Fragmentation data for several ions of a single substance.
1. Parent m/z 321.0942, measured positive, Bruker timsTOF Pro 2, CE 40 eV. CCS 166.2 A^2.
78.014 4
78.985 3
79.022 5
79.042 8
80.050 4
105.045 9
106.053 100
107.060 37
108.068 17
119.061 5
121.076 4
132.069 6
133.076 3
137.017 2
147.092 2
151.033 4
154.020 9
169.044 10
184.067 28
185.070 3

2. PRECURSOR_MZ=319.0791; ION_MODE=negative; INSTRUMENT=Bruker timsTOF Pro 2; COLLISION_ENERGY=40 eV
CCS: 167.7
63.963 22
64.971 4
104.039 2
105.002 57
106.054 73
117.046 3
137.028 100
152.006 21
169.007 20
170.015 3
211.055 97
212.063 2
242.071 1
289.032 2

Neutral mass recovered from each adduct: 320.0869 from 321.0942 as [M+H]+; 320.0864 from 319.0791 as [M-H]-.
1. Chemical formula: C12H20N2O4S2
2. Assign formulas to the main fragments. from the [M+H]+ precursor, 184.067 C8H12N2OS+; 169.044 C7H9N2OS+; 151.033 C7H7N2S+; 79.022 C2H7OS+; 78.014 C2H6OS+
3. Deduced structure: COC(C)CS(=O)(=O)Nc1ccccc1N=S(C)(C)=O
